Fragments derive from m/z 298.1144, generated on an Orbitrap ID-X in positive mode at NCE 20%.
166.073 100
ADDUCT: [M]+
FORMULA: C11H16N5O5+
CLASS: Nucleosides, nucleotides, and analogues > Purine nucleosides
SMILES: Cn1c[n+](C2OC(CO)C(O)C2O)c2[nH]c(N)nc(=O)c21
